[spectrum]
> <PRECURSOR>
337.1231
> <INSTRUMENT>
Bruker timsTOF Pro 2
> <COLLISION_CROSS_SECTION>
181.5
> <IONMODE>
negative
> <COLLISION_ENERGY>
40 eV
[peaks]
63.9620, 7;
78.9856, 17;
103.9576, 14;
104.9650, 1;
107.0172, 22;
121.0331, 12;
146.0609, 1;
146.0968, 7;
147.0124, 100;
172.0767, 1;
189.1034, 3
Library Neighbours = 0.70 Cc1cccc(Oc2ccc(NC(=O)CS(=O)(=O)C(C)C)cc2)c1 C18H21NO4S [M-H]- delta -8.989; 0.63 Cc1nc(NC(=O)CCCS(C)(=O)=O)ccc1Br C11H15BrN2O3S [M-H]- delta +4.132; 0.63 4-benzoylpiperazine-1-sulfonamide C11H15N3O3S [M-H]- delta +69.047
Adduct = [M-H]-
Neutral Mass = 338.1300
Formula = C16H22N2O4S
Smiles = CC(C)S(=O)(=O)CC(=O)N1CCNC(=O)CC1c1ccccc1
